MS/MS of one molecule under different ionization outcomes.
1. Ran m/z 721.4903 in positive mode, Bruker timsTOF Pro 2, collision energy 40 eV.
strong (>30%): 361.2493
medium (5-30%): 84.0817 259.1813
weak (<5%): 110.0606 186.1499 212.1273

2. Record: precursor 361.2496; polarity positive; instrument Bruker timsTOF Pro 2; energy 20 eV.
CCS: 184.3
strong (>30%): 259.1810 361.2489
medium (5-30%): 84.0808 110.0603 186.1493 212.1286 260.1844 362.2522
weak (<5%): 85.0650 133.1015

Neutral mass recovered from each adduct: 360.2415 from 721.4903 as [2M+H]+, 360.2423 from 361.2496 as [M+H]+.
Give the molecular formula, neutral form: C21H32N2O3. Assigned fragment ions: from the [M+H]+ precursor, 259.1810 C16H23N2O+; 212.1286 C11H18NO3+; 186.1493 C10H20NO2+; 110.0603 C6H8NO+; 84.0808 C5H10N+. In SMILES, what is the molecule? Cc1cccc(C)c1CCNC(=O)N1CCC(OCC2CCCO2)CC1.
